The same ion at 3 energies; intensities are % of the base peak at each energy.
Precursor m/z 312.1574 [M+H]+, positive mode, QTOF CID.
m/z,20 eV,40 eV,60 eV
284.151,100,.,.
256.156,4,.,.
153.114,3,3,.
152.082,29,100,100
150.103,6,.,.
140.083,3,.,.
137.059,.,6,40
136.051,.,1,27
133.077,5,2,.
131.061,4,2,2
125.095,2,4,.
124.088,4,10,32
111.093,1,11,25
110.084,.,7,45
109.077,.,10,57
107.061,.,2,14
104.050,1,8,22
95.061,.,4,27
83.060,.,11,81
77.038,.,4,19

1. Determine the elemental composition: C15H17N7O
2. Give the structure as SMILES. n1nc(-c2ccccc2)nn1CC(=O)Nc1c(C)nn(C)c1C
